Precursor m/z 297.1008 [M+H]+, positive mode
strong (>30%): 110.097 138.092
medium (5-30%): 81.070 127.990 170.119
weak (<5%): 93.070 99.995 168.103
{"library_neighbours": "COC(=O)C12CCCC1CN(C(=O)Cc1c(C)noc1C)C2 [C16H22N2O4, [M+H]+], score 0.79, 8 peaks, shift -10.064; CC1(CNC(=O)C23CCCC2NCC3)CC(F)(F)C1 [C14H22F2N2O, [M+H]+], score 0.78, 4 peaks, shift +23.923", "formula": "C14H17ClN2O3", "precursor_ion": "C14H18ClN2O3+", "fragments": "170.119 C9H16NO2+; 138.092 C8H12NO+; 127.990 C5H3ClNO+; 110.097 C7H12N+; 81.070 C6H9+", "groups": "ester, amide, methoxy, pyrrolidine, aryl chloride", "smiles": "COC(=O)C12CCCC1CN(C(=O)c1cc(Cl)c[nH]1)C2", "instrument": "Bruker timsTOF Pro 2", "collision_energy": "40 eV", "ccs": "164.0"}
